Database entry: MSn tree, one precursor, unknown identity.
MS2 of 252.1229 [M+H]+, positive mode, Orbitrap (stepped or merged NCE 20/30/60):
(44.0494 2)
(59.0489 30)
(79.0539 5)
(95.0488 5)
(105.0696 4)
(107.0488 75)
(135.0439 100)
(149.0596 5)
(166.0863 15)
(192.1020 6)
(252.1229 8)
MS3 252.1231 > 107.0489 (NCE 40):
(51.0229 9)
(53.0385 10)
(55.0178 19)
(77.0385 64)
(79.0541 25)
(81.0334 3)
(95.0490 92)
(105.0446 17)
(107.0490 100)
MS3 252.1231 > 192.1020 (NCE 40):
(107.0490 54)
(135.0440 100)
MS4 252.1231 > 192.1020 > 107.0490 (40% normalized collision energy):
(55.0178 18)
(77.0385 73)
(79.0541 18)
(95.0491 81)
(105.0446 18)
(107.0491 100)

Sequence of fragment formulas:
C13H18NO4+ -(C6H11NO3)-> C7H7O+
C13H18NO4+ -(C2H4O2)-> C11H14NO2+ -(C4H7NO)-> C7H7O+
formula: C13H17NO4
smiles: COC(C)C(=O)N(C)Cc1ccc(C(=O)O)cc1
